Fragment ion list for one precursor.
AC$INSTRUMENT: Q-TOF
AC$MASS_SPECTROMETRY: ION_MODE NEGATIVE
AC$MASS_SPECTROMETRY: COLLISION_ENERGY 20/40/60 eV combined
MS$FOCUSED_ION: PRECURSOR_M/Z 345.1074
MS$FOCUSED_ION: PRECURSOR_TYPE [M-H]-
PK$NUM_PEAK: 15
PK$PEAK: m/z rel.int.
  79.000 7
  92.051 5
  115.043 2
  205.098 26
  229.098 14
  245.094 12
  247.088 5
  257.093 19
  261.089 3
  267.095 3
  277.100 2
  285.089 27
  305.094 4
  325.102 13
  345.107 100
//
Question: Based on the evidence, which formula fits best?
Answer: C15H17F3N2O4
Question: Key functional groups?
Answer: amide, benzene ring, morpholine, trifluoromethyl
Question: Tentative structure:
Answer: O=C(COCC(F)(F)F)Nc1ccc(C(=O)N2CCOCC2)cc1
